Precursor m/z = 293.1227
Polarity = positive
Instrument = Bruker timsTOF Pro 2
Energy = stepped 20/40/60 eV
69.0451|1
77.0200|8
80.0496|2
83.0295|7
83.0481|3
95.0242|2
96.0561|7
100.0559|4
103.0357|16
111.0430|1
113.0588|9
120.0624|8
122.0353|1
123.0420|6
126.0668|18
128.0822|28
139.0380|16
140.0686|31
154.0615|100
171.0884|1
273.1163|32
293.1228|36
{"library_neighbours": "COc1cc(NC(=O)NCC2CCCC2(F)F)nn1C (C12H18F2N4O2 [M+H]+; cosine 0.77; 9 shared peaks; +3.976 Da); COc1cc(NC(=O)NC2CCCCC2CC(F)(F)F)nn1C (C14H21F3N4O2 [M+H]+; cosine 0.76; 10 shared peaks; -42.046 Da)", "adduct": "[M+H]+", "neutral_mass": "292.1147", "candidate_formulas": "C12H19F2N2O2P (+0.7 ppm), C8H16F4N4O3 (-1.5 ppm), C11H15F3N4O2 (+2.4 ppm), C14H14F2N4O (+6.4 ppm), C8H19F3N4O2S (-9.1 ppm); 25 CHNOPSFCl formulas within 10 ppm", "formula": "C11H15F3N4O2", "fragments": "273.1163 C11H15F2N4O2+; 154.0615 C6H8N3O2+; 140.0686 C5H9F3N+", "neutral_losses": "FH (hydrogen fluoride) to 273.1163", "rdbe": "5", "groups": "methoxy; urea; pyrazole; trifluoromethyl", "smiles": "COc1nn(C)cc1NC(=O)NCC1CC1C(F)(F)F"}
